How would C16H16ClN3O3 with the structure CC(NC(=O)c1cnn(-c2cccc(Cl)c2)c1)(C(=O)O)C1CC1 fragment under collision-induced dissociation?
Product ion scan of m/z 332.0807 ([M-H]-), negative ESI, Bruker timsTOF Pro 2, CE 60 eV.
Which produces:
Intense [>30%]:
126.012 150.011
Moderate [5-30%]:
91.030 114.035 141.046 [C9H5N2-] 175.007 [C9H4ClN2-] 177.022 [C9H6ClN2-] 191.002 203.001 [C10H4ClN2O-]
Faint [<5%]:
90.035 [C6H4N-] 139.031 [C9H3N2-] 175.003 176.085
